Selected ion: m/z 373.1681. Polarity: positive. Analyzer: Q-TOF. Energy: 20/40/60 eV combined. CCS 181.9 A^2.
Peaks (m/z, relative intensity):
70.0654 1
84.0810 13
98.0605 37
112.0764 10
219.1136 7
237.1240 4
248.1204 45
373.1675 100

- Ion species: [M+H]+
- Dominant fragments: 248.1204 C13H15FN3O+; 112.0764 C6H10NO+; 98.0605 C5H8NO+; 84.0810 C5H10N+
- What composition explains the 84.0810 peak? C5H10N+
- Characteristic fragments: 84.0810 = tetrahydropyridinium (piperidine type)
- What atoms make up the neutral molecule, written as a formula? C19H21FN4O3
- Degree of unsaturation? 11
- Key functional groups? amide, lactam, benzene ring, piperidine, aryl fluoride
- Structural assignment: C1CCC(C(=O)N2CCCC(c3nc(-c4ccc(F)cc4)no3)C2)NC1=O
